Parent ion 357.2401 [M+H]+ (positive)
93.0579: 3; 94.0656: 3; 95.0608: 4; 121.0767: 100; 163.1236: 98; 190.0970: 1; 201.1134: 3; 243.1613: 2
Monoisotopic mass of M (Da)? 356.2325. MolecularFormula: C19H28N6O. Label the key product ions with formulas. 201.1134 C11H13N4+, 163.1236 C10H15N2+, 121.0767 C7H9N2+, 95.0608 C5H7N2+. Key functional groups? lactam, secondary amine, pyridine, pyrazole. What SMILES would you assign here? CC(C)N(C)c1ccc(CNC2CCC(=O)NC2c2cnn(C)c2)cn1. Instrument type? Bruker timsTOF Pro 2. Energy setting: 40 eV. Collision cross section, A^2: 189.0.
